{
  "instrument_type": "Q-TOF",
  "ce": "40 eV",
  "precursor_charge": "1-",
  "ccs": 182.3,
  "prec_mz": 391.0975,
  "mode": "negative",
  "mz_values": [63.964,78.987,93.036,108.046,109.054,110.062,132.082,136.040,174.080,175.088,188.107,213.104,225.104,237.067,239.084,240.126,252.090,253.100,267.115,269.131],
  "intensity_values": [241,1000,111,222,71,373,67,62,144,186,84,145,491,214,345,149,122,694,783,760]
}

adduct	[M-H]-
formula	C18H20N2O6S
groups	carboxylic acid; amide; aniline nitrogen; sulfonamide; benzene ring; furan
smiles	Cc1oc(CNC(=O)c2ccc3c(c2)CC(C)N3S(C)(=O)=O)cc1C(=O)O
